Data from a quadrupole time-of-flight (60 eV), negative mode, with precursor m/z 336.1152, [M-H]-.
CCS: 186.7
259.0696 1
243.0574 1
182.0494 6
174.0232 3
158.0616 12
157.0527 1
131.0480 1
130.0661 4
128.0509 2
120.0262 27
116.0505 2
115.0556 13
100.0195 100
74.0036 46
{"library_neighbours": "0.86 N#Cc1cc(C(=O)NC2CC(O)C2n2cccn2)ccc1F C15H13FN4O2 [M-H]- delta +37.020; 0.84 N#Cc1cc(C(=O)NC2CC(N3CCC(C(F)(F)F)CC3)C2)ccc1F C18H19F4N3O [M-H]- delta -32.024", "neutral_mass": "337.1227", "candidate_formulas": "C19H16FN3O2 (-0.5 ppm), C16H20ClF4N (+1.3 ppm), C11H20FN5O4S (+1.4 ppm), C9H22F2N3O6P (+3.1 ppm), C14H19N5O3S (+4.8 ppm); 59 CHNOPSFCl formulas within 10 ppm", "formula": "C19H16FN3O2", "rdbe": "13", "smiles": "C1(C(=O)NC)Cc2ccccc2CN1C(=O)c1ccc(F)c(C#N)c1", "name": "2-(3-cyano-4-fluorobenzoyl)-N-methyl-1,2,3,4-tetrahydroisoquinoline-3-carboxamide"}
